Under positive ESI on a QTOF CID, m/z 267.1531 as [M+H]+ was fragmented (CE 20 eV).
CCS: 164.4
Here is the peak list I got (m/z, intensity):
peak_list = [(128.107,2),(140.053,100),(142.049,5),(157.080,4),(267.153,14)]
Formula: C14H22N2OS
Molecular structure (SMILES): CCc1nc(C(C)NC(=O)CC2CCCC2)cs1
